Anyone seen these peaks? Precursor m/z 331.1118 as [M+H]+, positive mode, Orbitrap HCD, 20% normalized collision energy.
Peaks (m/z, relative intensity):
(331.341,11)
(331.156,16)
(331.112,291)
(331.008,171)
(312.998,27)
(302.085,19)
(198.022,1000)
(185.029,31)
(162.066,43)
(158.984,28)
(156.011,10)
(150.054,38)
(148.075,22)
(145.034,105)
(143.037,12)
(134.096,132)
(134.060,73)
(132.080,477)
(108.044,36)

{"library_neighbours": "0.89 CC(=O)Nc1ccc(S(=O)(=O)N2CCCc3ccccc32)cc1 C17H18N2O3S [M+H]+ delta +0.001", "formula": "C17H18N2O3S", "fragments": "198.022 C8H8NO3S+, 134.096 C9H12N+, 132.080 C9H10N+", "groups": "amide; sulfonamide; benzene ring", "smiles": "CC(=O)Nc1ccc(S(=O)(=O)N2CCc3ccccc3C2)cc1"}
